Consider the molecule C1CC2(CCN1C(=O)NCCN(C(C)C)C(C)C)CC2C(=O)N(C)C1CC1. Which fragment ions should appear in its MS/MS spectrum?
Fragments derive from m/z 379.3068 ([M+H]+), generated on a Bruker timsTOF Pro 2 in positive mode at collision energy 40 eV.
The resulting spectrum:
# 质荷比 相对强度
87.056 34
93.071 3
99.056 7
120.081 4
129.103 36
138.092 2
171.150 100
180.139 3
192.139 3
207.113 25
209.165 4
278.187 35
